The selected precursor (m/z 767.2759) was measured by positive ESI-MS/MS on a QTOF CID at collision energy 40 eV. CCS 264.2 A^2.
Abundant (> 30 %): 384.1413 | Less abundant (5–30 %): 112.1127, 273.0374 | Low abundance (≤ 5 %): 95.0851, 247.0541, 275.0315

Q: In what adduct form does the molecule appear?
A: [2M+H]+
Q: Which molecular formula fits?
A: C17H25N3O3S2
Q: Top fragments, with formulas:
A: 384.1413 C17H26N3O3S2+; 112.1127 C7H14N+
Q: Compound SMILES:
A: O=C(NCC1CCN(S(=O)(=O)c2cccs2)C1)N1CC(CC2CC2)C1
Q: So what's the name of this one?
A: 3-(cyclopropylmethyl)-N-{[1-(thiophene-2-sulfonyl)pyrrolidin-3-yl]methyl}azetidine-1-carboxamide
